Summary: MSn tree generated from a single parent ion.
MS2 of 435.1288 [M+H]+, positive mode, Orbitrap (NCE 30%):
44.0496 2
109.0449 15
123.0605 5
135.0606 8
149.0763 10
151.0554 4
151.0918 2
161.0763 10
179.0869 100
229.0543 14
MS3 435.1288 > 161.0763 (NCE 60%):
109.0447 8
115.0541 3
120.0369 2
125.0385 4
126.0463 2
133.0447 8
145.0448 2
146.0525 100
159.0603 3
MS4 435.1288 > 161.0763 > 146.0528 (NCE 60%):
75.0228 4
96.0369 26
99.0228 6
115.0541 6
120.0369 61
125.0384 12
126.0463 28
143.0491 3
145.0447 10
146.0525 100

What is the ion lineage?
C22H22ClF2N2O3+ -(C11H12ClFN2O3)-> C11H10F+ -(CH3)-> C10H7F+
formula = C22H21ClF2N2O3
smiles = O=C1C(NC(=O)C2(c3ccc(F)cc3)CCOCC2)CCN1c1ccc(Cl)c(F)c1
name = N-[1-(4-chloro-3-fluorophenyl)-2-oxopyrrolidin-3-yl]-4-(4-fluorophenyl)oxane-4-carboxamide
